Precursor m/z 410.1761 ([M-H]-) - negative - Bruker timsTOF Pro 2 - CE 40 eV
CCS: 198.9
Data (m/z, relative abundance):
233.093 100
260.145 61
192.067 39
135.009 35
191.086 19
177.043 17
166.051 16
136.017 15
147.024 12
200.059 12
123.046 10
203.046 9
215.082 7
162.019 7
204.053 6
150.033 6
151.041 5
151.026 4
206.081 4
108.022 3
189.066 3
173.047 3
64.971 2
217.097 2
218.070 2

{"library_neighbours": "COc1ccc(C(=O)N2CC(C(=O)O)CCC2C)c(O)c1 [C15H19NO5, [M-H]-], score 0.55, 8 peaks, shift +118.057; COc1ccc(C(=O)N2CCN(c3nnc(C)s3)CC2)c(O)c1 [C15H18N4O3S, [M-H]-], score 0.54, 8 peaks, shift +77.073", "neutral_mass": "411.1828", "candidate_formulas": "C19H29N3O5S (+1.4 ppm), C17H31F2N3O2S2 (+1.9 ppm), C14H24F3N7O4 (-2.0 ppm); 103 CHNOPSFCl formulas within 10 ppm", "formula": "C19H29N3O5S", "smiles": "COc1ccc(C(=O)N2CCN(S(=O)(=O)N(C)C3CCCCC3)CC2)c(O)c1"}
